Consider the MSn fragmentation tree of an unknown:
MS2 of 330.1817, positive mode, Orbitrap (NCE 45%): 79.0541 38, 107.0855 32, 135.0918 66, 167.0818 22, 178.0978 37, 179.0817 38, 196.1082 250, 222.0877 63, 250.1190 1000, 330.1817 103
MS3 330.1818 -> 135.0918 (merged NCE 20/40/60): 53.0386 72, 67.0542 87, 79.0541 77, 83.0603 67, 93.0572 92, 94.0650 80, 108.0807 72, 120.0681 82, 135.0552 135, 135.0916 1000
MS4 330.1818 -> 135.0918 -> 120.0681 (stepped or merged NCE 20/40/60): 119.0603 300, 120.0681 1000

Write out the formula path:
C18H24N3O3+ -(C10H13NO3)-> C8H11N2+ -(CH3)-> C7H8N2+
- What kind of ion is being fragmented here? [M+H]+
- Molecular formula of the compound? C18H23N3O3
- Enter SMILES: Cn1cncc1C1CN(C(=O)C2CC3C=CC2CC3)CC1C(=O)O
